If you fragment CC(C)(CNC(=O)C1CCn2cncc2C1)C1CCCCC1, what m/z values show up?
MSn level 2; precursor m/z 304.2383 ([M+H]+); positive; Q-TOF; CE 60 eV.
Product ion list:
|Product m/z|I %|
|-----|-----|
|77.039|11|
|81.045|16|
|94.066|18|
|104.050|11|
|106.053|2|
|107.061|3|
|119.061|6|
|121.077|100|
|149.071|4|
|166.098|2|
|304.239|2|
CCS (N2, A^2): 183.7
